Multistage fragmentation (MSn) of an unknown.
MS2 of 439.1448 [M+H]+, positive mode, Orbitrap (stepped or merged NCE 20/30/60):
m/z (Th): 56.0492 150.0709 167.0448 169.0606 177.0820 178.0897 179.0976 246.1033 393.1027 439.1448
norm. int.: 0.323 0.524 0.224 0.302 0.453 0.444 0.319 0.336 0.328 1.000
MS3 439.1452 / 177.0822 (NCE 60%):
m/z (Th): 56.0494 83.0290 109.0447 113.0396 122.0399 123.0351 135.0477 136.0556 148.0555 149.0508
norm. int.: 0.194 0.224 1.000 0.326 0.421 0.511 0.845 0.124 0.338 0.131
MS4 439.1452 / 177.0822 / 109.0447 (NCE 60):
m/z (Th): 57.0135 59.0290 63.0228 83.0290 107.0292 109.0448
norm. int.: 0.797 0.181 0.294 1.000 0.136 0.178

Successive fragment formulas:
C19H24FN4O5S+, minus C9H14N2O5S gives C10H10FN2+, minus C3H4N2 gives C7H6F+
Which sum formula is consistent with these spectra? C19H23FN4O5S
Structure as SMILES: CCOC(=O)C1=CN(CC(=O)N2CCN(c3ccc(F)cc3)CC2)S(=O)(=O)N=C1C
